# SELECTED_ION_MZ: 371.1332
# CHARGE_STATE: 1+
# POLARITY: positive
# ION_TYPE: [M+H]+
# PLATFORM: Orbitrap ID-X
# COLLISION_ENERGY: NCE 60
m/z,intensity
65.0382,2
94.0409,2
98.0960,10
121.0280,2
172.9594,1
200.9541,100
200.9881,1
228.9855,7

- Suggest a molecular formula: C17H27BrN2O2
- Formula, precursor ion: C17H28BrN2O2+
- Identify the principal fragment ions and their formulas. 228.9855 C9H10BrO2+, 98.0960 C6H12N+
- Annotated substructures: secondary amine, benzene ring, piperidine, aryl bromide
- Enter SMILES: CCOc1cc(CNCC2CCNCC2)cc(Br)c1OCC
